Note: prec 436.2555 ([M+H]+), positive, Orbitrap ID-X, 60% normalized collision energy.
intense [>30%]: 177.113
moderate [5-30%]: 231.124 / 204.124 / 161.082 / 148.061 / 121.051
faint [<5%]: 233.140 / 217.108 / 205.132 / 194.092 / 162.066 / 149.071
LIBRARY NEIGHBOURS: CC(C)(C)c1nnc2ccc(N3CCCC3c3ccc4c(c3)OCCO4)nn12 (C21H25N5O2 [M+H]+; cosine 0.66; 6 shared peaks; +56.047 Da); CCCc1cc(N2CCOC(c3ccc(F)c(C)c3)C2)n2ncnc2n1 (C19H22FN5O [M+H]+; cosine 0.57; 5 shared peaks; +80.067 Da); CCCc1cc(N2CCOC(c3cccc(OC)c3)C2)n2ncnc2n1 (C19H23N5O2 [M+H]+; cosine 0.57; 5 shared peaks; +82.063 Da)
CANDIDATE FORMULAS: C13H35ClFN9O4 (-0.5 ppm), C15H34N9O4P (+2.5 ppm), C22H29N9O (-2.9 ppm), C20H36F2N3O3P (+4.6 ppm); 33 CHNOPSFCl formulas within 5 ppm
FORMULA: C22H29N9O
SMILES: C1(N(C)C(=O)c2ccc(N3CCCC3)nn2)CN(c2ccc3nnc(C(C)(C)C)n3n2)C1
